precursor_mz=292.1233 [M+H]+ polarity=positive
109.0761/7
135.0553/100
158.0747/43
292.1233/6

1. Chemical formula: C13H17N5OS
2. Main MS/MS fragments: 158.0747 C6H12N3S+; 135.0553 C7H7N2O+; 109.0761 C6H9N2+
3. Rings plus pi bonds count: 8
4. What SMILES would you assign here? CC(C)(C)c1nsc(NC(=O)NCc2cccnc2)n1
5. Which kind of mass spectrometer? Orbitrap ID-X
6. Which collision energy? 20% (normalized)
